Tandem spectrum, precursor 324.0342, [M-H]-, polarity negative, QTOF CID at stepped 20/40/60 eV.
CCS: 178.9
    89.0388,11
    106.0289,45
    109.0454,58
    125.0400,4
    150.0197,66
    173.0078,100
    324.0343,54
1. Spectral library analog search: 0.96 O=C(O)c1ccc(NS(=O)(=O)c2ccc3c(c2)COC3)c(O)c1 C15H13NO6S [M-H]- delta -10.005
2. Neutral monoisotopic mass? 325.0420
3. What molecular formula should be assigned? C14H12FNO5S
4. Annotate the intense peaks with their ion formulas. 173.0078 C7H6FO2S-, 150.0197 C7H4NO3-, 109.0454 C7H6F-
5. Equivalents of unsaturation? 9
6. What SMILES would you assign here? Oc1cc(C(=O)O)ccc1NS(=O)(=O)c1cc(C)cc(F)c1
